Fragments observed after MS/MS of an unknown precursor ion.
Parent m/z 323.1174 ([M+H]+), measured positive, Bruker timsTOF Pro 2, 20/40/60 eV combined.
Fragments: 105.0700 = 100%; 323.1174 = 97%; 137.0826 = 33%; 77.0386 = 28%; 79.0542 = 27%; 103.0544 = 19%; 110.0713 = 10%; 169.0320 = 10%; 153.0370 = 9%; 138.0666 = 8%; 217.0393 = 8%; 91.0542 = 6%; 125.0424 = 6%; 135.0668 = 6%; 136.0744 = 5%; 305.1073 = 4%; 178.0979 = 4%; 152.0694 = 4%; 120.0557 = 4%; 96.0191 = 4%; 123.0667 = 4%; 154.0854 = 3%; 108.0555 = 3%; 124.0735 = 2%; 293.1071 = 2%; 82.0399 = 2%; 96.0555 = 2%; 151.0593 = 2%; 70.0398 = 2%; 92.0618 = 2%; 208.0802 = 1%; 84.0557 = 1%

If [M+H]+ is correct, the neutral compound is 323.1174 - 1.0073 = 322.1101 Da.
There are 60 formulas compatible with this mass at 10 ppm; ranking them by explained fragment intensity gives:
C14H18N4O3S +0.5 ppm, 98%
C11H19FN4O4S -3.0 ppm, 98%
C9H19ClN8OS +3.2 ppm, 95%
Coverage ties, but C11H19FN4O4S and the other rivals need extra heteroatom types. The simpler C14H18N4O3S is right (+0.5 ppm; RDBE 8).
Peak-by-peak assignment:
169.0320 C8H9O2S+, loss of C6H10N4O
153.0370 C8H9OS+, loss of C6H10N4O2
137.0826 C6H9N4+, loss of C8H10O3S
110.0713 C5H8N3+, loss of C9H11NO3S
105.0700 C8H9+, loss of C6H10N4O3S
103.0544 C8H7+, loss of C6H12N4O3S
77.0386 C6H5+, loss of C8H14N4O3S; phenyl
The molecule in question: 2,4-dimethyl-N-[(2R,3S)-2-(1H-1,2,4-triazol-5-yl)oxolan-3-yl]benzene-1-sulfonamide (C14H18N4O3S), SMILES Cc1ccc(S(=O)(=O)NC2CCOC2c2ncn[nH]2)c(C)c1.
